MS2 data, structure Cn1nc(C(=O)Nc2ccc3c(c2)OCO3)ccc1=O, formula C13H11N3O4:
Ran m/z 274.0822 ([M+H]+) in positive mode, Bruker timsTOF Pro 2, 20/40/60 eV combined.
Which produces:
high: [136.0398 [C7H6NO2+]; 137.0357 [C6H5N2O2+]; 274.0828 [C13H12N3O4+]]
mid: [80.0133 [C4H2NO+]; 95.0128; 106.0292 [C6H4NO+]; 109.0285 [C6H5O2+]; 109.0400 [C5H5N2O+]; 111.0554 [C5H7N2O+]; 256.0721 [C13H10N3O3+]]
low: [78.0339 [C5H4N+]; 80.0497 [C5H6N+]; 94.0052]
